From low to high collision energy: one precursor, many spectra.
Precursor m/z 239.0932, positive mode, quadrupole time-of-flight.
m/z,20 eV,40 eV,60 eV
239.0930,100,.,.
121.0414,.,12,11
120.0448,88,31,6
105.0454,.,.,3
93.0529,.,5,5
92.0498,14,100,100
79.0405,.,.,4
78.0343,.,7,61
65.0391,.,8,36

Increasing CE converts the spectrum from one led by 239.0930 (C13H11N4O+) to one led by 92.0498 (C6H6N+).
Question: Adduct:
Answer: [M+H]+
Question: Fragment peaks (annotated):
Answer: 92.0498 C6H6N+; 78.0343 C5H4N+
Question: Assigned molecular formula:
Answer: C13H10N4O
Question: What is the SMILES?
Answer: Cc1ccncc1-c1nc(-c2ccccn2)no1
Question: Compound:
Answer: 4-methyl-3-[3-(pyridin-2-yl)-1,2,4-oxadiazol-5-yl]pyridine
